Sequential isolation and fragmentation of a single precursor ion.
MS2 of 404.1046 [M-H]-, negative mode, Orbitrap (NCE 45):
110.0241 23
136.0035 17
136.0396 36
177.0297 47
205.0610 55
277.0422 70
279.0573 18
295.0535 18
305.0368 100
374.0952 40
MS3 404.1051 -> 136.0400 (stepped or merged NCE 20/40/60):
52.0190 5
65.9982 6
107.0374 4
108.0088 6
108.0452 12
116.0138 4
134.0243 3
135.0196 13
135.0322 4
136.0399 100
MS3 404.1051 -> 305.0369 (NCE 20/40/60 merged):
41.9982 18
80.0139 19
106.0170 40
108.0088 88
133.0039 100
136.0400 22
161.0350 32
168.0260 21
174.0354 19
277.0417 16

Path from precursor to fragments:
C19H16F2N3O5- -(C12H10F2N2O3)-> C7H6NO2-
Formula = C19H17F2N3O5
Class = Organoheterocyclic compounds > Pyridines and derivatives > Pyridinecarboxylic acids and derivatives
Smiles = CC1COC2Cn3cc(C(=O)NCc4ccc(F)cc4F)c(=O)c(O)c3C(=O)N12
Name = Cabotegravir
